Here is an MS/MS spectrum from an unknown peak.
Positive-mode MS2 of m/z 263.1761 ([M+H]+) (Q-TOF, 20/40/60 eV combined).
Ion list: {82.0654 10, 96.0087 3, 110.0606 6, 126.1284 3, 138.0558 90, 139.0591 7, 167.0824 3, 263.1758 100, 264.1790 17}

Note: [M+H]+ assumed; M = 263.1761 - 1.0073 = 262.1688 Da.
Formula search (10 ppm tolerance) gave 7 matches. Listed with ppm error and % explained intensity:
C8H22N8S 0.0 ppm, 9%
C15H22N2O2 +2.7 ppm, 83%
C8H19FN8O +8.5 ppm, 14%
Peak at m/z 138.0558: consistent with C7H8NO2+ from C15H22N2O2, impossible for C8H19FN8O.
Selected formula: C15H22N2O2 (error +2.7 ppm, RDBE 6).
Going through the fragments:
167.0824 C8H11N2O2+, loss of C7H12
138.0558 C7H8NO2+, loss of C8H15N
126.1284 C8H16N+, loss of C7H7NO2
110.0606 C6H8NO+, loss of C9H15NO
96.0087 C4H2NO2+, loss of C11H21N
82.0654 C5H8N+, loss of C10H15NO2
Substructures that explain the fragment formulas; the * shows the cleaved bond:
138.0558 *C(=O)c1ncoc1C(C)C
126.1284 *N1CC2CCCCC2C1
110.0606 *c1ncoc1C(C)C
96.0087 *C(=O)c1ncoc1*
The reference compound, CC(C)c1ocnc1C(=O)N1CC2CCCCC2C1, has the formula C15H22N2O2.
